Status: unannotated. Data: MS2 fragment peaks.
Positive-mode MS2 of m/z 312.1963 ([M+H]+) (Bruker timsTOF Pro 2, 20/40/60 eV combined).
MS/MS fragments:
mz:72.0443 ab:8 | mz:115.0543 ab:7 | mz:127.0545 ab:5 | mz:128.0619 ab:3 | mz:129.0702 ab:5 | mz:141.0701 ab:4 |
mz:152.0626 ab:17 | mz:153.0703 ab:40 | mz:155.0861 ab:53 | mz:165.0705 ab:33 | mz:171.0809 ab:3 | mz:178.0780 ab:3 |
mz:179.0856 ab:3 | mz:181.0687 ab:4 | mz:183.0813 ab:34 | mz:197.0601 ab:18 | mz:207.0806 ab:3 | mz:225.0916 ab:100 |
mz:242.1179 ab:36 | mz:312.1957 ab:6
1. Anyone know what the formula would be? C20H25NO2
2. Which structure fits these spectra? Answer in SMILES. CCC(C)(C)NC(=O)CCOc1ccccc1-c1ccccc1
3. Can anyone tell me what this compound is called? 3-{[1,1'-biphenyl]-2-yloxy}-N-(2-methylbutan-2-yl)propanamide
